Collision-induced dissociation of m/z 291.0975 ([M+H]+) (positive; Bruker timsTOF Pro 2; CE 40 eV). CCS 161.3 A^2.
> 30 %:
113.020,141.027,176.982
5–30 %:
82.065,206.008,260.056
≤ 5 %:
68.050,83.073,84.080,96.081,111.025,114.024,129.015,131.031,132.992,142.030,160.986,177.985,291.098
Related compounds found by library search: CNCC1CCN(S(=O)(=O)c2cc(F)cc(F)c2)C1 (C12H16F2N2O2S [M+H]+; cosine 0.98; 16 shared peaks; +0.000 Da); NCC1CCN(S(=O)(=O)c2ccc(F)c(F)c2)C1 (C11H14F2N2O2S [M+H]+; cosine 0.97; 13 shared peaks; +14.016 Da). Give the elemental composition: C12H16F2N2O2S. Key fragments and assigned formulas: 260.056 C11H12F2NO2S+; 206.008 C7H6F2NO2S+; 176.982 C6H3F2O2S+; 113.020 C6H3F2+; 83.073 C5H9N+; 82.065 C5H8N+. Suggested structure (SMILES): c1(F)cc(S(=O)(=O)N2CCC(CNC)C2)ccc1F.
